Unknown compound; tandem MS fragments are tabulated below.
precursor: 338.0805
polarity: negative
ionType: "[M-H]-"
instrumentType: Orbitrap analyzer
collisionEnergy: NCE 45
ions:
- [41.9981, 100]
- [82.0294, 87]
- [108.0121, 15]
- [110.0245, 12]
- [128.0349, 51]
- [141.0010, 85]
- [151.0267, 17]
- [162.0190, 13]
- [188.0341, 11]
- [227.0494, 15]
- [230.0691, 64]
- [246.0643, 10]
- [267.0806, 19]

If [M-H]- is correct, the neutral compound is 338.0805 + 1.0073 = 339.0878 Da.
Searched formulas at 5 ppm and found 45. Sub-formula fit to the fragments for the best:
C9H18ClN7O3S -0.8 ppm, 97%
C12H19F2N3O2S2 -2.7 ppm, 100%
C14H17N3O5S -3.3 ppm, 100%
Rather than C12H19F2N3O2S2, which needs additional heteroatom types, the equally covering C14H17N3O5S is selected (-3.3 ppm, RDBE 8).
Key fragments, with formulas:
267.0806 C12H15N2O3S-, loss of C2HNO2
230.0691 C12H10N2O3-, loss of C2H6NO2S
141.0010 C6H5O2S-, loss of C8H11N3O3
82.0294 C4H4NO-, loss of C10H12N2O4S
41.9981 CNO-, loss of C13H16N2O4S; cyanate
Interpreted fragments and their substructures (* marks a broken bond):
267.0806 *CCC(*)NC(=O)c1ccc(S(=O)(=O)N(C)C)cc1
230.0691 *c1ccc(C(=O)NC2CCC(=O)NC2=O)cc1
141.0010 *c1ccc(S(*)(=O)=O)cc1
Confirmed: CN(C)S(=O)(=O)c1ccc(C(=O)NC2CCC(=O)NC2=O)cc1 (C14H17N3O5S).
